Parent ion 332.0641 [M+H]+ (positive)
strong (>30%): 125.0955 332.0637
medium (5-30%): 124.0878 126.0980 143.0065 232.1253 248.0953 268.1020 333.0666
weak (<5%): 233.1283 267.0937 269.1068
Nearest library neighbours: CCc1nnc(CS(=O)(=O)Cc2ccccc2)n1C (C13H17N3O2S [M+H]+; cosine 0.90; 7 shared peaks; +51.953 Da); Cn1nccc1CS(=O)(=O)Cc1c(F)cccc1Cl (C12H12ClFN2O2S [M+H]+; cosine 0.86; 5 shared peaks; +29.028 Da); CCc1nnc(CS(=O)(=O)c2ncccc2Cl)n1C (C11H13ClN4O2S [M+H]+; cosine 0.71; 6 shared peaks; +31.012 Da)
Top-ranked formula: C13H15ClFN3O2S
Note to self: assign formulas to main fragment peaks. 143.0065 C7H5ClF+
The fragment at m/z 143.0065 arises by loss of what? C6H11N3O2S
How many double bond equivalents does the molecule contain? 7
Translate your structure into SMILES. c1cc(F)cc(Cl)c1CS(=O)(=O)Cc1nnc(CC)n1C
MS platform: Bruker timsTOF Pro 2
Collision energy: 20 eV
